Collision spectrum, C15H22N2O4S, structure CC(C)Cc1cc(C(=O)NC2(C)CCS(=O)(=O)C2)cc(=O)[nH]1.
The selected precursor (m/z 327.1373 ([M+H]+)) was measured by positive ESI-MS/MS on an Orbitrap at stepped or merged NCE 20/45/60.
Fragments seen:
94.0284, 255 | 105.0695, 21 | 107.0852, 36 | 108.0440, 26 | 132.0804, 25 | 150.0910, 53 | 152.0576, 107 | 166.1222, 25 | 178.0863, 239 | 195.1126, 213 | 218.0650, 22 | 327.1377, 1000
